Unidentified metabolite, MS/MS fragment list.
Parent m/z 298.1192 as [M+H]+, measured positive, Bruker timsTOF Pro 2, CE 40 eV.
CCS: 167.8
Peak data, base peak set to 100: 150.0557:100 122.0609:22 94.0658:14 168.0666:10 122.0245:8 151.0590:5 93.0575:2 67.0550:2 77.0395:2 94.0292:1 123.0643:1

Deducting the [M+H]+ adduct from the precursor gives 298.1192 - 1.0073 = 297.1119 Da.
Note: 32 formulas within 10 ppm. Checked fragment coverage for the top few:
C9H15N9OS -0.3 ppm, 99%
C13H16FN3O4 -1.9 ppm, 100%
C16H15N3O3 +2.0 ppm, 97%
C14H20NO4P -3.6 ppm, 97%
C13H19N3O3S -9.4 ppm, 100%
Candidate C16H15N3O3 preferred (+2.0 ppm, RDBE 11); candidates such as C13H16FN3O4 achieve the same coverage only with more heteroatom kinds.
Fragment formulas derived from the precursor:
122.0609 C7H8NO+, loss of C9H8N2O2
94.0658 C6H8N+, loss of C10H8N2O3
Rough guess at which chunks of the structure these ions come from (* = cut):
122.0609 *c1coc(C2CCC2)n1
Verdict: COc1ccccc1-c1noc(-c2coc(C3CCC3)n2)n1 (formula C16H15N3O3).
